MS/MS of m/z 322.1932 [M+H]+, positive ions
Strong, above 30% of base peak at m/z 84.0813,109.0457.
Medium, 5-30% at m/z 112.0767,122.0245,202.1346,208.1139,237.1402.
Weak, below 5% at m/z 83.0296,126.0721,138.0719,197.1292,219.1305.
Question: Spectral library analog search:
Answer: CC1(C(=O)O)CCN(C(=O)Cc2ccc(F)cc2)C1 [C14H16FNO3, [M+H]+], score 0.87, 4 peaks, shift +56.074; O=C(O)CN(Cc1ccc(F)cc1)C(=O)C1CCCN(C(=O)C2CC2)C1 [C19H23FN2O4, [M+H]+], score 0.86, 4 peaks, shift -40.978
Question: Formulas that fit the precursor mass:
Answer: C17H24FN3O2 (+2.1 ppm), C17H27N3OS (-4.9 ppm), C10H21F2N9O (+6.9 ppm), C14H28FN3O2S (-8.4 ppm); 17 CHNOPSFCl formulas within 10 ppm
Question: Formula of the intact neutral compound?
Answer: C17H24FN3O2
Question: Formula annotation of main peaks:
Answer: 237.1402 C13H18FN2O+; 208.1139 C12H15FNO+; 112.0767 C6H10NO+; 109.0457 C7H6F+; 84.0813 C5H10N+
Question: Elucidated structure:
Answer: CC(C)NC(=O)N1CCCC(C(=O)NCc2ccccc2F)C1
Question: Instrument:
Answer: Bruker timsTOF Pro 2
Question: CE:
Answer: 40 eV
Question: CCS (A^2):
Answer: 177.1
